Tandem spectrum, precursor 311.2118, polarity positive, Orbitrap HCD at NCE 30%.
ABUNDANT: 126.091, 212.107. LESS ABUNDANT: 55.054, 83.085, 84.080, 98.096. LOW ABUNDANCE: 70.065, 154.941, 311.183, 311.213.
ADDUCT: [M+H]+
NEUTRAL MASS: 310.2045
FORMULA: C20H26N2O
DIAGNOSTIC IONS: 84.080 = tetrahydropyridinium (piperidine type)
RDBE: 9
NAME: 1-[1-ETHYL-4-(4-METHYLPHENYL)-1H-PYRROLE-2-CARBONYL]-3-METHYLPIPERIDINE
SMILES: CCn1cc(-c2ccc(C)cc2)cc1C(=O)N1CCCC(C)C1
